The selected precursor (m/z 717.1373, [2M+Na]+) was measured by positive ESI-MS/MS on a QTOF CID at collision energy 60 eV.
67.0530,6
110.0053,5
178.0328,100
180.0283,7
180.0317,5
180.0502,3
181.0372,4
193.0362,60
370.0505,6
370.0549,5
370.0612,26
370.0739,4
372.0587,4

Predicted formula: C19H13N3O2S
Proposed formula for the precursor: C38H26N6NaO4S2+
Contained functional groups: nitrile, benzene ring, pyridine, thiophene
SMILES: s1cccc1-c1nc(Cn2cc(C#N)c(=O)c3ccccc32)c(C)o1
Which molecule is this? 1-{[5-methyl-2-(thiophen-2-yl)-1,3-oxazol-4-yl]methyl}-4-oxo-1,4-dihydroquinoline-3-carbonitrile
